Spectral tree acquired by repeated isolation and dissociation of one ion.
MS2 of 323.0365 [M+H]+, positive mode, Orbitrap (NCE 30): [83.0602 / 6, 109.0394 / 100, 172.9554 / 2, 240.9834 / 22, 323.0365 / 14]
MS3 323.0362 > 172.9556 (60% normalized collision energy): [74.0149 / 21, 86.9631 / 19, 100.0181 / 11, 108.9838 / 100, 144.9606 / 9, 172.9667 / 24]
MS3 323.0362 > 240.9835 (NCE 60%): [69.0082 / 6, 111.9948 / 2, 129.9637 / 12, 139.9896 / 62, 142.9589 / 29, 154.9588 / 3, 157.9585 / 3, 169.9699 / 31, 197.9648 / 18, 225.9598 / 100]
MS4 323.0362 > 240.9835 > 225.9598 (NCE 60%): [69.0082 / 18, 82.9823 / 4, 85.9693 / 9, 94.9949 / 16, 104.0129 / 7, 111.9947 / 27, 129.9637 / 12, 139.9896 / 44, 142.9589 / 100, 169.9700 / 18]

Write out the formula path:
C13H12ClN4O2S+ -(C4H6N2)-> C9H6ClN2O2S+ -(CH3)-> C8H3ClN2O2S+
Q: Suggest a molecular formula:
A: C13H11ClN4O2S
Q: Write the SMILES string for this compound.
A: c1cc(OC)c2nc(NC(=O)c3ccnn3C)sc2c1Cl
